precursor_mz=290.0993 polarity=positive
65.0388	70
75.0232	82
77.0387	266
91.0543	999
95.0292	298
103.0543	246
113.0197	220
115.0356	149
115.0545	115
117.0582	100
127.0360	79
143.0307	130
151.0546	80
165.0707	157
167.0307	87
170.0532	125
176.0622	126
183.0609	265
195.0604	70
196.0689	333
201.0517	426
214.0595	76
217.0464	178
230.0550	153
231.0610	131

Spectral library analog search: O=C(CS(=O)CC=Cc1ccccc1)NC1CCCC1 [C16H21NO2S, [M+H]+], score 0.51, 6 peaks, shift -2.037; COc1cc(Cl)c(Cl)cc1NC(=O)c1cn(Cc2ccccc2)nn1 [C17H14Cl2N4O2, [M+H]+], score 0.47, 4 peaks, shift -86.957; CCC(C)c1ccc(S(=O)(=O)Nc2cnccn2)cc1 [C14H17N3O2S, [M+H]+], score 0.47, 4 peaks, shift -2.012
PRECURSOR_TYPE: [M+H-CH3OH]+
Neutral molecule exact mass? 321.1176
What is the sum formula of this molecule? C17H17F2NO3
Functional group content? amide, methoxy, benzene ring, aryl fluoride
Annotation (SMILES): COCc1cccc(CNC(=O)COc2cc(F)cc(F)c2)c1
MS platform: Bruker timsTOF Pro 2
Which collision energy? 60 eV
CCS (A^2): 161.0
